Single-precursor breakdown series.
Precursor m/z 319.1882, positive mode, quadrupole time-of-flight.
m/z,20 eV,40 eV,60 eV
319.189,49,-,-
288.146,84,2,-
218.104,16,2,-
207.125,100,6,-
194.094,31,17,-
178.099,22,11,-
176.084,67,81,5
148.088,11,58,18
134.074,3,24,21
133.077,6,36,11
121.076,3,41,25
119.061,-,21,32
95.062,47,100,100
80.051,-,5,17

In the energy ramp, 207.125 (C10H15N4O+) starts as the base peak and 95.062 (C5H7N2+) ends as it.
Adduct	[M+H]+
Fragments	288.146 C14H18N5O2+; 218.104 C10H12N5O+; 207.125 C10H15N4O+; 194.094 C9H12N3O2+; 178.099 C9H12N3O+; 176.084 C9H10N3O+; 148.088 C8H10N3+; 134.074 C7H8N3+
Formula	C15H22N6O2
Smiles	CCCc1nc(CNC2CC(=O)N(C)C2c2ccnn2C)no1
